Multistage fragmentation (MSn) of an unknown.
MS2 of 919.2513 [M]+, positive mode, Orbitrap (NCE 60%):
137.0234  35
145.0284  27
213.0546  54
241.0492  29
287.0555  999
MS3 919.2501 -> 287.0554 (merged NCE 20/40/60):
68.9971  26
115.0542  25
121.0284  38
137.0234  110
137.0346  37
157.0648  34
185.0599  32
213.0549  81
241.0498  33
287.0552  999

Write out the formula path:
C42H47O23+ -(C27H36O17)-> C15H11O6+
1. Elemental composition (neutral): C42H47O23+
2. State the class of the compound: Flavonoid glycosides
3. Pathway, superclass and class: Shikimates and Phenylpropanoids / Flavonoids / Anthocyanidins
4. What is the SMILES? OC1C(O)C(COC(=O)C=Cc2ccc(O)c(OC)c2)OC(OCC2OC(Oc3cc4c(O)cc(O)cc4[o+]c3-c3ccc(O)c(O)c3)C(OC3OCC(O)C(O)C3O)C(O)C2O)C1O
5. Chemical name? Cyanidin 3-xylosyl(feruloylglucosyl)galactoside
6. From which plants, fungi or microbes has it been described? Daucus carota
